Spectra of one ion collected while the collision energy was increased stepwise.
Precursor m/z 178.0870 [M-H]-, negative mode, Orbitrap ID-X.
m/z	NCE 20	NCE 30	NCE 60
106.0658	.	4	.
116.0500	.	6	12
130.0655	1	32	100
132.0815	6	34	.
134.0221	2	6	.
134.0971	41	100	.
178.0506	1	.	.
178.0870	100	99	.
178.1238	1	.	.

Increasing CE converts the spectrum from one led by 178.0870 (C10H12NO2-) to one led by 130.0655 (C9H8N-).
Give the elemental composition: C10H13NO2. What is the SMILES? Cc1cccc(C)c1NCC(=O)O.
